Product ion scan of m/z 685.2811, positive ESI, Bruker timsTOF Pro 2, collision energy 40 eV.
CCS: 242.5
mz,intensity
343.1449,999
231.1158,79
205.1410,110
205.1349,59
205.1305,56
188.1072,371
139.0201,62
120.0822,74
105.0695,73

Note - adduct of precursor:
[2M+H]+
Formula:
C19H19FN2O3
Main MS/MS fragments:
343.1449 C19H20FN2O3+, 188.1072 C12H14NO+, 105.0695 C8H9+
Predicted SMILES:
c1(CN2CCCC2=O)ccccc1CNC(=O)c1c(O)cccc1F
